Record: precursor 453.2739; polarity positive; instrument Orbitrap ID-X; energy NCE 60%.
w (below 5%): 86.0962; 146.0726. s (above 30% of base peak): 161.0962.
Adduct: [M+H]+
Formula: C27H36N2O4
Precursor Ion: C27H37N2O4+
Fragments: 161.0962 C11H13O+, 86.0962 C5H12N+
Diagnostic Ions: 86.0962 = leucine/isoleucine immonium
Smiles: COC(=O)C(CC(C)C)NC(=O)C(Cc1ccccc1)NC(=O)c1ccc(C(C)(C)C)cc1
